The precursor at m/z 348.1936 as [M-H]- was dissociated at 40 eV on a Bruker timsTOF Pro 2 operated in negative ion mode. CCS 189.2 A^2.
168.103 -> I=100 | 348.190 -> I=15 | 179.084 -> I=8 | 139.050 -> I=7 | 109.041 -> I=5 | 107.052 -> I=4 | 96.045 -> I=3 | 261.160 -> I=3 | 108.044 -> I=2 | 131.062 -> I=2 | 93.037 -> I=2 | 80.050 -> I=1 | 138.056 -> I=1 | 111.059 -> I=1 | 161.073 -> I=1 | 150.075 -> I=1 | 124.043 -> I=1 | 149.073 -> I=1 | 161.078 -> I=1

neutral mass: 349.2002
formula: C18H27N3O4
fragments: 179.084 C9H11N2O2-, 168.103 C9H14NO2-, 139.050 C6H7N2O2-
smiles: Cc1noc(C2CC(O)C(CNC(=O)C3(C4CC4)CCOCC3)C2)n1
